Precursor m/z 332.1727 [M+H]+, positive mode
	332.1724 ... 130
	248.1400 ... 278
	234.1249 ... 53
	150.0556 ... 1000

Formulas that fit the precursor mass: C13H28ClF2N3S (-1.9 ppm), C16H21N5O3 (+3.0 ppm), C12H27ClFN3O4 (-6.0 ppm), C11H27F2N5S2 (-6.6 ppm), C13H25N5O3S (-7.2 ppm); 34 CHNOPSFCl formulas within 10 ppm
Elemental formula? C16H21N5O3
Assign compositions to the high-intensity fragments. 248.1400 C13H18N3O2+, 234.1249 C12H16N3O2+, 150.0556 C8H8NO2+
What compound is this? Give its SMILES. Cc1ccc(C(=O)N2CCN(Cc3noc(C)n3)CC2)c(OC)n1
Identify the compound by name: 1-(2-methoxy-6-methylpyridine-3-carbonyl)-4-[(5-methyl-1,2,4-oxadiazol-3-yl)methyl]piperazine
Instrument: Bruker timsTOF Pro 2
CE: 20 eV
Collision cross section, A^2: 182.3
